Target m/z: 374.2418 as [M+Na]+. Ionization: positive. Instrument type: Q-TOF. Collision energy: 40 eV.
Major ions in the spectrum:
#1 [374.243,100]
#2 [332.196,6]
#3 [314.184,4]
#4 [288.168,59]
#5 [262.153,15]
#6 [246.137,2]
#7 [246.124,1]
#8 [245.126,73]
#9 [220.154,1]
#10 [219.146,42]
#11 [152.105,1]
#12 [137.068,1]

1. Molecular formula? C19H33N3O3
2. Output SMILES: CC(C)OC1(C)CC1NC(=O)NC1CCC(C(=O)N2CCCCC2)C1
